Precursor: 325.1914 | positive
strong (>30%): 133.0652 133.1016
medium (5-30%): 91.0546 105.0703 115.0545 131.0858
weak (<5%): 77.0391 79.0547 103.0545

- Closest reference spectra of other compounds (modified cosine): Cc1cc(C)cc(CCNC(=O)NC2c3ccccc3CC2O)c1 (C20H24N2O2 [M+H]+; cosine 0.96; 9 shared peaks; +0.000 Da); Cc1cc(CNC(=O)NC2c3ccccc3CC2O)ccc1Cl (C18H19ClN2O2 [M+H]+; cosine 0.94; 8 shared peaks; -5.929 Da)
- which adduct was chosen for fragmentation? [M+H]+
- Formula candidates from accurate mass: C11H26FN6O2P (+0.7 ppm), C13H24N8S (-1.0 ppm), C20H24N2O2 (+1.1 ppm), C15H25ClN6 (+3.7 ppm), C15H30FO4P (-7.6 ppm); 28 CHNOPSFCl formulas within 10 ppm
- Elemental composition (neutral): C20H24N2O2
- Which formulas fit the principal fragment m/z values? 133.1016 C10H13+; 133.0652 C9H9O+; 131.0858 C10H11+; 115.0545 C9H7+; 105.0703 C8H9+; 91.0546 C7H7+; 79.0547 C6H7+
- Diagnostic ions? 91.0546 = benzyl/tropylium, 77.0391 = phenyl
- 2D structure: Cc1ccc(CCNC(=O)NC2c3ccccc3CC2O)c(C)c1
- MS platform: Bruker timsTOF Pro 2
- Collision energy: 40 eV
- CCS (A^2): 171.0
